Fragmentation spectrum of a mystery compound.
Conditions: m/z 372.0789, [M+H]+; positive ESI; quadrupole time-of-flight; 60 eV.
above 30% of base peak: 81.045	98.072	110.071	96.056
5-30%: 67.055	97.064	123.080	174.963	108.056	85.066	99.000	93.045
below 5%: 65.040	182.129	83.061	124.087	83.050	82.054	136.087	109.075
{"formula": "C15H18ClN3O4S", "groups": "phenol, aniline nitrogen, sulfonamide, benzene ring, pyrazole, aryl chloride", "smiles": "Cc1c(NS(=O)(=O)c2cccc(Cl)c2O)cnn1C1CCOCC1", "name": "3-chloro-2-hydroxy-N-[5-methyl-1-(oxan-4-yl)-1H-pyrazol-4-yl]benzene-1-sulfonamide"}
